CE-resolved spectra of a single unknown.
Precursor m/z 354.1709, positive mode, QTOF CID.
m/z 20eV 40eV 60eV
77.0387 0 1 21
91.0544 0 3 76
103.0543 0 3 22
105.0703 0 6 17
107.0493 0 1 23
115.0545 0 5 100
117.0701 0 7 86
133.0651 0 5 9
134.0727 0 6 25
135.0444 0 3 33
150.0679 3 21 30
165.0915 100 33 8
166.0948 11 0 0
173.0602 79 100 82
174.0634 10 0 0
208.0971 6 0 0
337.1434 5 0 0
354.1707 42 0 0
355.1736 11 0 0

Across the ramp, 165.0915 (C10H13O2+) is the base peak at the low end and 115.0545 (C9H7+) at the high end.
1. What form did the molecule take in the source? [M+H]+
2. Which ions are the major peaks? 173.0602 C11H9O2+, 165.0915 C10H13O2+, 150.0679 C9H10O2+, 135.0444 C8H7O2+, 134.0727 C9H10O+, 117.0701 C9H9+, 115.0545 C9H7+, 107.0493 C7H7O+
3. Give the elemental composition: C21H23NO4
4. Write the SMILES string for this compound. COc1ccc(CCNC(=O)c2oc3ccc(C)cc3c2C)cc1OC
